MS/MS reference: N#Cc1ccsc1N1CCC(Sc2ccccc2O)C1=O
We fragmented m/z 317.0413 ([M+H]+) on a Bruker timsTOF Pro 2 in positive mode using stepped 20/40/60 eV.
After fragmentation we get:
110.006 / 18, 137.018 / 100, 149.989 / 15, 163.033 / 14, 191.028 / 29, 192.035 / 39, 193.034 / 11, 317.042 / 37
